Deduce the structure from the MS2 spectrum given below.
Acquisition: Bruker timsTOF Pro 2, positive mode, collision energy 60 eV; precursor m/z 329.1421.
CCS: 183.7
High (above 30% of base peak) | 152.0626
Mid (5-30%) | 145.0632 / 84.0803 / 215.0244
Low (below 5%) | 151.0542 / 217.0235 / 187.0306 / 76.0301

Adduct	[M+H]+
Neutral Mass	328.1342
Formula	C19H21ClN2O
Rdbe	10
Groups	amide, secondary amine, benzene ring, piperidine, aryl chloride
Smiles	CN(C(=O)c1cc(-c2ccccc2)ccc1Cl)C1CCNCC1
